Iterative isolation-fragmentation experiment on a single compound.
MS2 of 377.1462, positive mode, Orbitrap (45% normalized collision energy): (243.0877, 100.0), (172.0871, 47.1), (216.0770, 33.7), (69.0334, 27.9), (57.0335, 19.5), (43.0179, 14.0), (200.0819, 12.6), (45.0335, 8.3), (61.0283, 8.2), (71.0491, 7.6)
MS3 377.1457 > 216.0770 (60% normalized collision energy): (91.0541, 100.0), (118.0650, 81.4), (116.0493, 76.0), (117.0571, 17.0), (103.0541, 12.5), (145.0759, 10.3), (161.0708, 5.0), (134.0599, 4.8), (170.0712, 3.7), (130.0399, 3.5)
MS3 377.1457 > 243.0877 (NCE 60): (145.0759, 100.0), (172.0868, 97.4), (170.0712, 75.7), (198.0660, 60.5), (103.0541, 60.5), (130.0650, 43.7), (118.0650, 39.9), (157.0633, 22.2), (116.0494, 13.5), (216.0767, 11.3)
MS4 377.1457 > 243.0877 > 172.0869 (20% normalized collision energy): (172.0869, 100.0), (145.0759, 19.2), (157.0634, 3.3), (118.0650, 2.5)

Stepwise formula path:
C17H21N4O6+ -(C5H10O4)-> C12H11N4O2+
adduct	[M+H]+
formula	C17H20N4O6
class	Pteridines and derivatives / Alloxazines and isoalloxazines
np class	Alkaloids; Pseudoalkaloids; pteridine alkaloids
smiles	Cc1cc2nc3c(=O)[nH]c(=O)nc-3n(CC(O)C(O)C(O)CO)c2cc1C
name	riboflavin
